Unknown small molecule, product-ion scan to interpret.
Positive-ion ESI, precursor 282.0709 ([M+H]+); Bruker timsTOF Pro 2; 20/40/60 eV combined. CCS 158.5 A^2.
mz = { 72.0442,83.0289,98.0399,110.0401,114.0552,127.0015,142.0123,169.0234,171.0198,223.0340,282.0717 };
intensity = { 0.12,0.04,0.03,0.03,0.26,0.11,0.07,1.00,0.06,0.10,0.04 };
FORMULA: C12H12FN3O2S
SMILES: CC(=O)NCCC(=O)Nc1nc2ccc(F)cc2s1
